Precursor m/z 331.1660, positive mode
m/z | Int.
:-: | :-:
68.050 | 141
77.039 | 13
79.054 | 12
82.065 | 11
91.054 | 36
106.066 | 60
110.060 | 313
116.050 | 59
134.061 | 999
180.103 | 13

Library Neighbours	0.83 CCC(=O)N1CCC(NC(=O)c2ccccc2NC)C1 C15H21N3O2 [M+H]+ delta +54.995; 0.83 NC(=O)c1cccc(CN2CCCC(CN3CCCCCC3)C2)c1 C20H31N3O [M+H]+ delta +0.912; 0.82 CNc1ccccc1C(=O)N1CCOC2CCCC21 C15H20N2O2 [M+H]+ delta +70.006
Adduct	[M+H]+
Formula	C18H22N2O4
Precursor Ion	C18H23N2O4+
Fragments	134.061 C8H8NO+; 116.050 C8H6N+; 110.060 C6H8NO+; 106.066 C7H8N+; 91.054 C7H7+; 68.050 C4H6N+
Groups	ester, amide, benzene ring
Smiles	C(=O)(CCc1c(C)noc1C)N(C)c1ccccc1C(=O)OCC
Instrument	Bruker timsTOF Pro 2
Collision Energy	40 eV
Ccs	174.4
